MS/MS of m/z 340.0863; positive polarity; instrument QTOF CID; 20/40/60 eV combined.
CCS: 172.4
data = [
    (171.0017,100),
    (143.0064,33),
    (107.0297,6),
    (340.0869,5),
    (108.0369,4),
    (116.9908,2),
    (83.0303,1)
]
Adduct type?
[M+H]+
What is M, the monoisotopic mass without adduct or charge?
339.0786
Composition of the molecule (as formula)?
C15H15ClFN3O3
Top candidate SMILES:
Cc1cc(C(=O)N2CCCC3(C2)NC(=O)NC3=O)c(Cl)cc1F
